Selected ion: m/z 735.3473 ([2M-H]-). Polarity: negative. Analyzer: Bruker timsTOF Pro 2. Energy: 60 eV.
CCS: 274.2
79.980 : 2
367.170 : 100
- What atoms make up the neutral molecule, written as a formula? C18H28N2O4S
- Does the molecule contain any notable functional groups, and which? amide, sulfonamide, benzene ring
- Proposed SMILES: Cc1ccc(C(=O)NCC2CCCOC2C(C)(C)C)cc1S(N)(=O)=O
- Compound: N-[(2-tert-butyloxan-3-yl)methyl]-4-methyl-3-sulfamoylbenzamide
